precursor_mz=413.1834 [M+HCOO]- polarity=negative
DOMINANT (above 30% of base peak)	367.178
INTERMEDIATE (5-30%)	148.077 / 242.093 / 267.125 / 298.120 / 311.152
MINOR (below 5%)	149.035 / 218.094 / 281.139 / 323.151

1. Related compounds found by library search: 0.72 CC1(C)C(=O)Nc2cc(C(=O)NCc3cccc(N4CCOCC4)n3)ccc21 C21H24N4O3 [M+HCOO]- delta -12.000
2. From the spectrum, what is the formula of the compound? C20H24N4O3
3. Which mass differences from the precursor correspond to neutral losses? CH2O2 (formic acid from the adduct) to 367.178
4. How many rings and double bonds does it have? 11
5. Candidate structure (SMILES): CCC(=O)Nc1cccc(C(=O)NCc2cccc(N3CCOCC3)n2)c1
6. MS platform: Bruker timsTOF Pro 2
7. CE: 40 eV
8. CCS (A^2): 209.1
